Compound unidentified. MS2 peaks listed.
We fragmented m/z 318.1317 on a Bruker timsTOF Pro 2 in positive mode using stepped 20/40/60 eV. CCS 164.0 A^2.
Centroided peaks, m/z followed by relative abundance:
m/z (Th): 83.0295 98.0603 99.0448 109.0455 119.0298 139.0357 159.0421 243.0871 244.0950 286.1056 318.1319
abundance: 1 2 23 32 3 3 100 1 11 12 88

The [M+H]+ assignment implies a neutral mass of 318.1317 - 1.0073 = 317.1244 Da.
47 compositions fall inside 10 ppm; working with C15H18F3NO3 (+1.7 ppm; RDBE 6).
Main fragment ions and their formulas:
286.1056 C14H15F3NO2+, loss of methanol (CH4O)
244.0950 C12H13F3NO+, loss of C3H6O2
159.0421 C8H6F3+, loss of C7H13NO3
99.0448 C5H7O2+, loss of C10H12F3NO
Confirmed: COC(=O)CC1CN(Cc2ccccc2C(F)(F)F)CCO1 (C15H18F3NO3).
Stereo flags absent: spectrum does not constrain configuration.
